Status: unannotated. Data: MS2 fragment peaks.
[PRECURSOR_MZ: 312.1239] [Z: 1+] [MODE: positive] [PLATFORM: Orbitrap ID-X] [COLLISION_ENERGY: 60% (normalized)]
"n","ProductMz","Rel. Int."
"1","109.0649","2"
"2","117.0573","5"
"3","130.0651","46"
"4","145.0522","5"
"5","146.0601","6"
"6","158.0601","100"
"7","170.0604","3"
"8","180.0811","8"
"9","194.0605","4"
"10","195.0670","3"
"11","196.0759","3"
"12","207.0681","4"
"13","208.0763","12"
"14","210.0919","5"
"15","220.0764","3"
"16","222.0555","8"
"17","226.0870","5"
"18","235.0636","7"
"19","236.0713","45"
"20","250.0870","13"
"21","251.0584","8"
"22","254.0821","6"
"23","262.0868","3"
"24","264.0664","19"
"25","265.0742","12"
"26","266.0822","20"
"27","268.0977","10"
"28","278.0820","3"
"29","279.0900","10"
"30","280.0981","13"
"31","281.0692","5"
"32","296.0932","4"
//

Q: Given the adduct [M+H]+, what is the neutral mass? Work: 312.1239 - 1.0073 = 311.1166 Da.
19 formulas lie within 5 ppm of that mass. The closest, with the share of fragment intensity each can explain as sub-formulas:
C11H17N7O2S +0.6 ppm, 89%
C9H19FN5O4P +2.4 ppm, 85%
C18H17NO4 +2.8 ppm, 93%
C8H15F2N7O4 +4.1 ppm, 89%
C18H17NO4 explains m/z 220.0764 as C15H10NO+, a fragment for which C11H17N7O2S has no subformula.
Of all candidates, C18H17NO4 explains the product ions best (+2.8 ppm, RDBE 11).
Assign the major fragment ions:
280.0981 C17H14NO3+, loss of methanol (CH4O)
279.0900 C17H13NO3+, loss of CH5O
268.0977 C16H14NO3+, loss of C2H4O
266.0822 C16H12NO3+, loss of C2H6O
265.0742 C16H11NO3+, loss of C2H7O
264.0664 C16H10NO3+, loss of C2H8O
250.0870 C16H12NO2+, loss of C2H6O2
236.0713 C15H10NO2+, loss of C3H8O2
158.0601 C10H8NO+, loss of C8H10O3
Everything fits COc1cc(OC)c(C=C2C(=O)Nc3ccccc32)c(OC)c1, a C18H17NO4 molecule.
